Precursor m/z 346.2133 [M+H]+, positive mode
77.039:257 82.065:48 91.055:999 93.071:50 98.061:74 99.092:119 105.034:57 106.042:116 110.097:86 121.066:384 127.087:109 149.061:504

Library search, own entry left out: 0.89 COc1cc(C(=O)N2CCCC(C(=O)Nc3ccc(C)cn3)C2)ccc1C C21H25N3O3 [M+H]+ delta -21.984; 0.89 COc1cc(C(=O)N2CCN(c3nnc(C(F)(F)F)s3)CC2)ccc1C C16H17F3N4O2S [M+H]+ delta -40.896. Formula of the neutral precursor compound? C19H27N3O3. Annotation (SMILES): N1(C2CCN(C)C2=O)CCC(NC(=O)c2ccc(C)c(OC)c2)CC1. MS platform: Bruker timsTOF Pro 2. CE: 60 eV. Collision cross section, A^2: 188.8.
